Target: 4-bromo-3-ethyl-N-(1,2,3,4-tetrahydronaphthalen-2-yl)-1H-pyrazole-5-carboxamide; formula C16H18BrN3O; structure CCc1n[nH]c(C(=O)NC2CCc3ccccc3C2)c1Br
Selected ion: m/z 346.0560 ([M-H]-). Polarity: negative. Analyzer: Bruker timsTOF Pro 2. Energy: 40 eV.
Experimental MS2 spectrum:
78.919 100
93.045 3
117.930 66
172.972 71
215.977 4
